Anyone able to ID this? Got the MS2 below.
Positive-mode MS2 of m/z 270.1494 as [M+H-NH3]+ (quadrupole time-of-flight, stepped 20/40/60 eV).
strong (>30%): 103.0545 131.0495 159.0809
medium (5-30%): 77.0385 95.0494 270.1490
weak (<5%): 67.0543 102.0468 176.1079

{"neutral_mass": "286.1681", "precursor_ion": "C17H20NO2+", "fragments": "159.0809 C11H11O+, 131.0495 C9H7O+, 103.0545 C8H7+", "formula": "C17H22N2O2", "groups": "amide, benzene ring", "smiles": "NC(=O)C1CCCC1NC(=O)c1ccc(C2CCC2)cc1"}
